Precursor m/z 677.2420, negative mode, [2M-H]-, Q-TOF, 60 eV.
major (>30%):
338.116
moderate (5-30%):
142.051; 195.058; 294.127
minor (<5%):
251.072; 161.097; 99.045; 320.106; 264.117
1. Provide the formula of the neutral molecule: C17H22ClNO4
2. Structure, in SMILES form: CCCC(NC(=O)C1(c2cccc(Cl)c2)CCOCC1)C(=O)O
